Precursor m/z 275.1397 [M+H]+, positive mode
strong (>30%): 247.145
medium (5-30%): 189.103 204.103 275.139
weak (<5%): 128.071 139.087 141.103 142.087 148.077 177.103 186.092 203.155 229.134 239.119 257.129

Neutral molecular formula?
C15H18N2O3
Neutral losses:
CO (carbon monoxide) to 247.145, H4O2 (two waters) to 239.119
Putative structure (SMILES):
O=C1NCCN(CC2(C(=O)O)CC2)C1c1ccccc1
Instrument:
Bruker timsTOF Pro 2
Energy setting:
20 eV
Collision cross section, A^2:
162.1
